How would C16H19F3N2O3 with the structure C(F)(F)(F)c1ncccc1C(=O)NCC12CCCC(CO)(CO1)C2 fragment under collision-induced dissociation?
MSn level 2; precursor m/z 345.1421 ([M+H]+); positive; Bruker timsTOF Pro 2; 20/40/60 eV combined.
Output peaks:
79.056 251
91.056 646
93.071 189
107.087 380
109.102 176 C8H13+
119.087 957
131.025 138
137.097 208
146.022 576 C6H3F3N+
155.108 999 C9H15O2+
174.017 756 C7H3F3NO+
191.044 342 C7H6F3N2O+
297.122 351 C15H16F3N2O+
309.122 481 C16H16F3N2O+
327.132 418 C16H18F3N2O2+
345.144 721 C16H20F3N2O3+
